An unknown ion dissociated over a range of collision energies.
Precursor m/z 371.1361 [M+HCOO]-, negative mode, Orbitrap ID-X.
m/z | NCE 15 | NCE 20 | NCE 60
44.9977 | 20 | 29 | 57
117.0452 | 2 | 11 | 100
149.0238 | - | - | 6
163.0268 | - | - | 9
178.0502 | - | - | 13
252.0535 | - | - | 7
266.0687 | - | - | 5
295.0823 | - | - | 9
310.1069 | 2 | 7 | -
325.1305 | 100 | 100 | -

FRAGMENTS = 325.1305 C17H17N4O3-
FORMULA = C17H18N4O3
SMILES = COc1cc(-c2nnn(-c3ccccc3)c2N)cc(OC)c1OC
